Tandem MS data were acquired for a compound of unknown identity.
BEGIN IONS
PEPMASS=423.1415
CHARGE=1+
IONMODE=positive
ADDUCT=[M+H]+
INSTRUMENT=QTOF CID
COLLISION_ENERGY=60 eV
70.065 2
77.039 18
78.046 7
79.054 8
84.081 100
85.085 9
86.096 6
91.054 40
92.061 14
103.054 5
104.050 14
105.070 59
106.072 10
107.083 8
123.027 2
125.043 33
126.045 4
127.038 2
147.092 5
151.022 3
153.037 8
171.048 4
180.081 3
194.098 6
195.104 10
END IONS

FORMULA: C20H26N2O4S2
SMILES: Cc1ccc(S(=O)(=O)Nc2cc(S(=O)(=O)N3CCCCC3)ccc2C)c(C)c1
NAME: 2,4-dimethyl-N-[2-methyl-5-(piperidine-1-sulfonyl)phenyl]benzene-1-sulfonamide
